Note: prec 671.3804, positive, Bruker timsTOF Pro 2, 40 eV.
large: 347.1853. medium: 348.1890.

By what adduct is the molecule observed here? [2M+Na]+
Monoisotopic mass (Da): 324.1950
Formula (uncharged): C19H24N4O
Formula, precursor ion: C38H48N8NaO2+
Which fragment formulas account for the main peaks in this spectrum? 347.1853 C19H24N4NaO+
